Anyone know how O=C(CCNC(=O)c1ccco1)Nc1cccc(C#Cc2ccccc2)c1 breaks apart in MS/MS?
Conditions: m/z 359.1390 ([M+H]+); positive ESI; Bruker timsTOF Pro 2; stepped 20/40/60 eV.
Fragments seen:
95.013	100	C5H3O2+
166.050	80	C8H8NO3+
124.040	45	C6H6NO2+
112.040	13	C5H6NO2+
248.108	3	C17H14NO+
194.097	3	C14H12N+
230.097	3	C17H12N+
CCS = 202.0
